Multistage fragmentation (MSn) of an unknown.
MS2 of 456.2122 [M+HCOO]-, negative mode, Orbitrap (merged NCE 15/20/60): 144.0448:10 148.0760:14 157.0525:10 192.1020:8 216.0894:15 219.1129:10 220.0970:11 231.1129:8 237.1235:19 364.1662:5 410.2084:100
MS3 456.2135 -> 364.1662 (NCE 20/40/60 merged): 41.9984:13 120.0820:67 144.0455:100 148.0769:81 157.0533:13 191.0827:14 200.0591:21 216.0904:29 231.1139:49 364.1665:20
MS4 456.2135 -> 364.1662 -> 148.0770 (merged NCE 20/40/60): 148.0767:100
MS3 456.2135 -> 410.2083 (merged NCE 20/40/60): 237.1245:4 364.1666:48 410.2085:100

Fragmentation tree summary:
C24H30N3O6- -(C3H8O3)-> C21H22N3O3- -(C12H12N2O2)-> C9H10NO-
C24H30N3O6- -(CH2O2)-> C23H28N3O4-
FORMULA: C23H29N3O4
SMILES: CCOC(=O)c1c(C)[nH]c(CCC(=O)NCCc2c[nH]c3ccc(OC)cc23)c1C
NAME: ETHYL 5-(2-{[2-(5-METHOXY-1H-INDOL-3-YL)ETHYL]CARBAMOYL}ETHYL)-2,4-DIMETHYL-1H-PYRROLE-3-CARBOXYLATE
